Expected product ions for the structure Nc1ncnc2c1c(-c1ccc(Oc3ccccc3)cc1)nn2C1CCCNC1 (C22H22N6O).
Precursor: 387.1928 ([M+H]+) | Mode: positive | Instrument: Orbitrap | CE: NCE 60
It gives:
**LARGE [> 30 %]** 84.080; 304.120
**MEDIUM [5–30 %]** 56.049; 183.079; 209.046; 287.094
**SMALL [≤ 5 %]** 55.054; 277.109
